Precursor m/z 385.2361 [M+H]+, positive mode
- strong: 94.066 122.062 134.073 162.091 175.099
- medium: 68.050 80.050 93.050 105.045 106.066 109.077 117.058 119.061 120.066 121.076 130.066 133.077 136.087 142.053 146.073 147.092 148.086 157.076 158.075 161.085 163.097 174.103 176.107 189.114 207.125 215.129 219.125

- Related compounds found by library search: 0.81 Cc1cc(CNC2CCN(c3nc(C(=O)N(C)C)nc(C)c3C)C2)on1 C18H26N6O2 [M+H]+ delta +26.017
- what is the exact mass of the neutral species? 384.2274
- Which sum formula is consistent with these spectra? C20H28N6O2
- Please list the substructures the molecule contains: amide, secondary amine, pyrrolidine, pyrimidine
- Report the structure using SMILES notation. Cc1nc(C(=O)N(C)C)nc(N2CCC(NCc3cc(C4CC4)no3)C2)c1C
- Instrument: Bruker timsTOF Pro 2
- CE: 60 eV
